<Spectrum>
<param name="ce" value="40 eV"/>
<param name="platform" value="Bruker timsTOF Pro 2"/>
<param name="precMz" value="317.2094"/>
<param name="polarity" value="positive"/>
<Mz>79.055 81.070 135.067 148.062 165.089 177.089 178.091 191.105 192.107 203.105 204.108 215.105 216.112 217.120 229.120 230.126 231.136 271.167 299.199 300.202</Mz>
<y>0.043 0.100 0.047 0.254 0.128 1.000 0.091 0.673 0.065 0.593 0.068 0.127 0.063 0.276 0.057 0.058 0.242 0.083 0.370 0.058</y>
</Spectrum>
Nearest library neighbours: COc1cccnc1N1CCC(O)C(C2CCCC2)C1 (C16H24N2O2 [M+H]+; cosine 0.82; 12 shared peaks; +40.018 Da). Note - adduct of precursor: [M+H]+. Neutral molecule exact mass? 316.2012. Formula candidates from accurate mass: C14H29N4O2P (-2.2 ppm), C16H24N6O (+3.0 ppm), C16H32N2S2 (+4.5 ppm); 17 CHNOPSFCl formulas within 10 ppm. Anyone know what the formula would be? C16H24N6O. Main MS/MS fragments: 299.199 C16H23N6+, 231.136 C11H15N6+, 217.120 C10H13N6+, 203.105 C9H11N6+, 191.105 C8H11N6+, 177.089 C7H9N6+, 165.089 C6H9N6+, 148.062 C6H6N5+. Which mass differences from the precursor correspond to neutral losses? H2O (water) to 299.199. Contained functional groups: alcohol, piperidine, pyrazole, pyrimidine. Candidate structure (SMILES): Cn1ncc2c(N)nc(N3CCC(O)C(C4CCCC4)C3)nc21. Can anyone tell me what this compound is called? rac-(3R,4R)-1-{4-amino-1-methyl-1H-pyrazolo[3,4-d]pyrimidin-6-yl}-3-cyclopentylpiperidin-4-ol.
